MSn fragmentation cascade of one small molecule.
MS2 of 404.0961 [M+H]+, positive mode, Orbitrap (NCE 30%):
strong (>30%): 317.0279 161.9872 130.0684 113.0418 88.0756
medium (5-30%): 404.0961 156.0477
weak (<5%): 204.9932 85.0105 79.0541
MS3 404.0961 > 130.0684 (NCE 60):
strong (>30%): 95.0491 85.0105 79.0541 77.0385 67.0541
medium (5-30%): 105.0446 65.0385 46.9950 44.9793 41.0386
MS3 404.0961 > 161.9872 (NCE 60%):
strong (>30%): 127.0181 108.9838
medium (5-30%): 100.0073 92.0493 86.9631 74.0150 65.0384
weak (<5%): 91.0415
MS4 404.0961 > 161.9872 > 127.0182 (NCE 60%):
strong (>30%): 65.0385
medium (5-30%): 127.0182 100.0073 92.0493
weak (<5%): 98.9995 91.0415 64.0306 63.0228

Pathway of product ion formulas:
C17H24Cl2N3O2S+ -(C11H12Cl2N2O2)-> C6H12NS+
C17H24Cl2N3O2S+ -(C11H18N2O2S)-> C6H6Cl2N+ -(Cl)-> C6H6ClN+
Proposed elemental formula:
C17H23Cl2N3O2S
2D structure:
O=C(NCC1(N2CCOCC2)CCSCC1)Nc1ccc(Cl)c(Cl)c1
